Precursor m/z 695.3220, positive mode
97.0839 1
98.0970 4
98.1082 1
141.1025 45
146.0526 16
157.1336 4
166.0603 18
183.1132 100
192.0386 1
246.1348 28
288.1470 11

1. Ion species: [2M+H]+
2. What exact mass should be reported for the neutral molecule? 347.1569
3. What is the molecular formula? C14H20F3N5O2
4. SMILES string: c1c(NC(=O)NCC2CCN(C(C)=O)CC2)c(C(F)(F)F)nn1C
5. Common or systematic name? 1-[(1-acetylpiperidin-4-yl)methyl]-3-[1-methyl-3-(trifluoromethyl)-1H-pyrazol-4-yl]urea
6. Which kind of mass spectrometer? Bruker timsTOF Pro 2
7. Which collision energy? 60 eV
8. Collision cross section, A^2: 241.0
